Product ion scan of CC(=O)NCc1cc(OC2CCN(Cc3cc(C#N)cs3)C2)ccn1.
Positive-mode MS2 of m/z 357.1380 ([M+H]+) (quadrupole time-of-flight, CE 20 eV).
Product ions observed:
122.0064 <264>;
125.0717 <31>;
149.0715 <25>;
167.0819 <421>;
191.0642 <999>;
357.1388 <956>
Collision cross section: 176.6
